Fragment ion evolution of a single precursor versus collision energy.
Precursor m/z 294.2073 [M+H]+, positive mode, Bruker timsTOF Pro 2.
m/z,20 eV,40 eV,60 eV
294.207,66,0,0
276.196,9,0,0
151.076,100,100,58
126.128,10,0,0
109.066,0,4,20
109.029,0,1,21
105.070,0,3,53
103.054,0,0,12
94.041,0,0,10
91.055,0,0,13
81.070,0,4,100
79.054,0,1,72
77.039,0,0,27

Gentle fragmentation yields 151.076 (C9H11O2+) as the main ion, while stronger fragmentation makes 81.070 (C6H9+) the main ion.
Which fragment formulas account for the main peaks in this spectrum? 151.076 C9H11O2+, 126.128 C8H16N+, 109.066 C7H9O+, 109.029 C6H5O2+, 105.070 C8H9+, 103.054 C8H7+, 91.055 C7H7+, 81.070 C6H9+. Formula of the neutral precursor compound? C17H27NO3. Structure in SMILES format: Cc1oc(C(C)C)cc1C(=O)N1CCC(O)CC(C)(C)C1.
